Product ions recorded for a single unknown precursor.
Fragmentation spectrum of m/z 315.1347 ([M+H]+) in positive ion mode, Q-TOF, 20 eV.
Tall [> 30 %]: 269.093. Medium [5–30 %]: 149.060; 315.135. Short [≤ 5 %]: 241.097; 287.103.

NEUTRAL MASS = 314.1267
PRECURSOR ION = C17H19N2O4+
FRAGMENTS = 287.103 C15H15N2O4+; 269.093 C15H13N2O3+; 149.060 C9H9O2+
NEUTRAL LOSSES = C2H4 (ethylene) to 287.103; C2H6O (ethanol) to 269.093
FORMULA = C17H18N2O4
RDBE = 10
GROUPS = ester, benzene ring, pyridine
SMILES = CCOC(=O)c1ccc(NCc2ccc3c(c2)OCCO3)cn1
